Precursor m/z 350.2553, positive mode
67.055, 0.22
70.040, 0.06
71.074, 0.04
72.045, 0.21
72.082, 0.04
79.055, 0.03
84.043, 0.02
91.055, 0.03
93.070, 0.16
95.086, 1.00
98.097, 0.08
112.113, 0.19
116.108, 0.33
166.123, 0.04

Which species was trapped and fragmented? [M+H]+
Formulas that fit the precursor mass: C18H31N5O2 (+0.7 ppm), C15H32FN5O3 (-2.6 ppm), C13H32ClN9 (+3.2 ppm), C17H35NO6 (+4.5 ppm), C15H35N5O2S (-8.9 ppm); 11 CHNOPSFCl formulas within 10 ppm
Formula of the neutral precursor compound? C18H31N5O2
Substructures: amide; tertiary amine; morpholine
SMILES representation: CC1(C)CN(C2(CNC(=O)CCn3cncn3)CCCCC2)CCO1
Name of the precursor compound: N-{[1-(2,2-dimethylmorpholin-4-yl)cyclohexyl]methyl}-3-(1H-1,2,4-triazol-1-yl)propanamide
MS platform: Bruker timsTOF Pro 2
Energy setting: 60 eV
Collision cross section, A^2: 181.5
